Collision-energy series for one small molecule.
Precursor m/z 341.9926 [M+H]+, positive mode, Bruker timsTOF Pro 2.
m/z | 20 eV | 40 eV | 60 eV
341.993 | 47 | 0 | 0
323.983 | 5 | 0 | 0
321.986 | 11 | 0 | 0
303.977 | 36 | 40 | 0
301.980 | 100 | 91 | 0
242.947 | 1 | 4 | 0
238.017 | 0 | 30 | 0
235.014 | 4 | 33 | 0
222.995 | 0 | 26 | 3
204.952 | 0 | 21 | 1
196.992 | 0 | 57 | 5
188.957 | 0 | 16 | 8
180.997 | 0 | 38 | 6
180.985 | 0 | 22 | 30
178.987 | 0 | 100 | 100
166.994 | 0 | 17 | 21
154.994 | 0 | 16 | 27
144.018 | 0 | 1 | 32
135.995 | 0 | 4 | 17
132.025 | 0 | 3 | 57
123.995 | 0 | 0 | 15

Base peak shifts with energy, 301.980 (C10H6ClFN3O3S+) first, then 178.987 (C7H3ClF3+) at the top of the ramp.
Q: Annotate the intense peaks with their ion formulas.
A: 321.986 C10H7ClF2N3O3S+, 301.980 C10H6ClFN3O3S+, 204.952 C7H3ClFO2S+, 178.987 C7H3ClF3+
Q: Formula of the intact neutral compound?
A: C10H7ClF3N3O3S
Q: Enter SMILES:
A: Cc1nc(NS(=O)(=O)c2ccc(Cl)cc2C(F)(F)F)no1
